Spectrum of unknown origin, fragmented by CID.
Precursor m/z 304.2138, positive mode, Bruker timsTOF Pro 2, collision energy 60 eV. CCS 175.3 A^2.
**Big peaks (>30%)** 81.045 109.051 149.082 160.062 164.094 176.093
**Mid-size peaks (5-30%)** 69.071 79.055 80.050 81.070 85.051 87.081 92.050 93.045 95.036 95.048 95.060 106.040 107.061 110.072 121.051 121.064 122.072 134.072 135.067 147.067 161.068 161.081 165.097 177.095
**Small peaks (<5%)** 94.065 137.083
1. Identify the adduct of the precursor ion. [M+H]+
2. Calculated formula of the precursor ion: C16H26N5O+
3. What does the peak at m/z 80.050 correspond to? C5H6N+
4. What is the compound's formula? C16H25N5O
5. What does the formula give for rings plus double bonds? 7
6. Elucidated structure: Cc1c(C)nc2ncnn2c1NCC1CCOC1C(C)(C)C
